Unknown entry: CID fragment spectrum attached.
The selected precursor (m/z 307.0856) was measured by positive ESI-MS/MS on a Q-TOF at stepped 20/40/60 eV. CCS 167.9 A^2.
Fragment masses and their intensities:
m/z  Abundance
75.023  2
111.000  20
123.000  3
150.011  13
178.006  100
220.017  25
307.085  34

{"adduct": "[M+H]+", "neutral_mass": "306.0771", "formula": "C15H15ClN2O3", "smiles": "Cc1onc(-c2cccc(Cl)c2)c1C(=O)N1CC(C)(O)C1", "name": "1-[3-(3-chlorophenyl)-5-methyl-1,2-oxazole-4-carbonyl]-3-methylazetidin-3-ol"}
